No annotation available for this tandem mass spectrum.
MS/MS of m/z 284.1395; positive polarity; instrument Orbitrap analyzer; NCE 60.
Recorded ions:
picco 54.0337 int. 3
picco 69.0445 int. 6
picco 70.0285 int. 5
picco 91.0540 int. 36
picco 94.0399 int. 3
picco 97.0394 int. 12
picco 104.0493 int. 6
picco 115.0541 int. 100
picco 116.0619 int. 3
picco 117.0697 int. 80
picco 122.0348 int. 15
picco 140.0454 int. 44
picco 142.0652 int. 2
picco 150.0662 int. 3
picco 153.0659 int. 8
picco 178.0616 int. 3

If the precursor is [M+H]+, then M = 284.1395 - 1.0073 = 283.1322 Da.
The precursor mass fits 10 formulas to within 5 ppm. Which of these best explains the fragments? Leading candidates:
C8H19ClFN7O -0.5 ppm, 76%
C16H17N3O2 +0.5 ppm, 100%
C9H17N9S -1.9 ppm, 75%
C13H18FN3O3 -3.5 ppm, 99%
Consensus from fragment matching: C16H17N3O2 (+0.5 ppm error, RDBE 10).
Major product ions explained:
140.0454 C5H6N3O2+, loss of C11H12
122.0348 C5H4N3O+, loss of C11H14O
117.0697 C9H9+, loss of C7H9N3O2
115.0541 C9H7+, loss of C7H11N3O2
91.0540 C7H7+, loss of C9H11N3O2
Output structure CCOC(=O)c1cnc(NC2(c3ccccc3)CC2)nc1, formula C16H17N3O2.
